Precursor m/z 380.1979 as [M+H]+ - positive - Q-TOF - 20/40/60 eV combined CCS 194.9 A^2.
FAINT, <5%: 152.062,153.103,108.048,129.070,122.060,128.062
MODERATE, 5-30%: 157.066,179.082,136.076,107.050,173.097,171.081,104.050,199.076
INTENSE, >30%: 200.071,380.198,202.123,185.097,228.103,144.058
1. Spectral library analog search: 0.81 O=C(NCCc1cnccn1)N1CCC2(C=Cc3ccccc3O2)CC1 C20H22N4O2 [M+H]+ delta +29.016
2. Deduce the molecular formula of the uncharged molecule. C22H25N3O3
3. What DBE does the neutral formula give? 12
4. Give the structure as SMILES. COc1ncccc1CCNC(=O)N1CCC2(C=Cc3ccccc3O2)CC1
